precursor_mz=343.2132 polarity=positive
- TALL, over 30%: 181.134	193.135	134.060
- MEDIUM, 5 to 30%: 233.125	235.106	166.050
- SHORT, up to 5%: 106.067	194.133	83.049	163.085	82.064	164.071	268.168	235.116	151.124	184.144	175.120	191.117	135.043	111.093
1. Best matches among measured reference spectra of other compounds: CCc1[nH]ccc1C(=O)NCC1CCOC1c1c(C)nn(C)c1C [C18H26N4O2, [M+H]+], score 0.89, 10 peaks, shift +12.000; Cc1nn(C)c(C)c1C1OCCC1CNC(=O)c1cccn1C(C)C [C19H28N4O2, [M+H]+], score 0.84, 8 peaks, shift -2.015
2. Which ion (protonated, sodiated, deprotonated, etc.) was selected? [M+H]+
3. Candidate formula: C19H26N4O2
4. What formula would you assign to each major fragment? 193.135 C11H17N2O+, 181.134 C10H17N2O+, 134.060 C8H8NO+
5. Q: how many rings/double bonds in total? 9
6. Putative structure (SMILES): Cc1nn(C)c(C)c1C1OCCC1CNC(=O)c1cc[nH]c1C1CC1
7. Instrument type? Bruker timsTOF Pro 2
8. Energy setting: 20 eV
9. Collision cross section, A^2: 177.3
